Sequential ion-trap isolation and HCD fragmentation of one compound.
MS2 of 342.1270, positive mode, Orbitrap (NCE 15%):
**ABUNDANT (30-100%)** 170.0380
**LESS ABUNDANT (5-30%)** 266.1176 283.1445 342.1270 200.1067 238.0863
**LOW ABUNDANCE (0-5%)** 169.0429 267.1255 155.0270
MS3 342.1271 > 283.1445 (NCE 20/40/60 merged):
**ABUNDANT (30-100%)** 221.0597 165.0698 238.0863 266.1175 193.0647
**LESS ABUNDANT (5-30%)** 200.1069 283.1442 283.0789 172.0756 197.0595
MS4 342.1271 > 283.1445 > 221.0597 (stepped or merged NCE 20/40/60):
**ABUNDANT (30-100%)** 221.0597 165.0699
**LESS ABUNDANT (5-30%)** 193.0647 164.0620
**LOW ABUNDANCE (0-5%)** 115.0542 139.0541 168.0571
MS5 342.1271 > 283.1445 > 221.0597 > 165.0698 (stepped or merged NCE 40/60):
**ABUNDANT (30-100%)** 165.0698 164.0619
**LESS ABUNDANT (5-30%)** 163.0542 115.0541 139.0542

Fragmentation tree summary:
C18H20N3O2S+ -(CHNS)-> C17H19N2O2+ -(C2H10N2)-> C15H9O2+ -(C2O2)-> C13H9+
Question: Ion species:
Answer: [M+H]+
Question: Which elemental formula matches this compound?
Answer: C18H19N3O2S
Question: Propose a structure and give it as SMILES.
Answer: C(C)Oc1ccc2ccccc2c1C1NC(=S)NC(C)=C1C(N)=O
